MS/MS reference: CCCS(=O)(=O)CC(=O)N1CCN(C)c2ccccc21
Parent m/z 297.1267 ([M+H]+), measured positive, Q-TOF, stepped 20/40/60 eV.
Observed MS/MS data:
133.0764 = 632 C8H9N2+
147.0917 = 344 C9H11N2+
148.0997 = 1000 C9H12N2+
161.1079 = 76 C10H13N2+
175.0867 = 82 C10H11N2O+
189.1024 = 151 C11H13N2O+
190.1104 = 705 C11H14N2O+
297.1273 = 415 C14H21N2O3S+
CCS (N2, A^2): 163.2
